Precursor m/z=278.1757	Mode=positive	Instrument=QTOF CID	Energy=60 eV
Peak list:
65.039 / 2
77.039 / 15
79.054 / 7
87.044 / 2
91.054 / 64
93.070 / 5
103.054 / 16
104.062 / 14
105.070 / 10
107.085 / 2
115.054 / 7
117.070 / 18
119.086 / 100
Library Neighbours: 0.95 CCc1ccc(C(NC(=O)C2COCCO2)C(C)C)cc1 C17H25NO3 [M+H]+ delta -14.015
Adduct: [M+H]+
Candidate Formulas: C16H23NO3 (+2.3 ppm), C14H25F2NS (+3.1 ppm), C11H24ClN5O (+5.4 ppm), C14H20FN5 (-6.7 ppm), C13H27NO3S (-9.9 ppm); 9 CHNOPSFCl formulas within 10 ppm
Formula: C16H23NO3
Fragments: 119.086 C9H11+; 117.070 C9H9+; 103.054 C8H7+; 91.054 C7H7+; 77.039 C6H5+
Groups: amide; benzene ring
Smiles: Cc1cc(C)cc(CC(C)NC(=O)C2COCCO2)c1
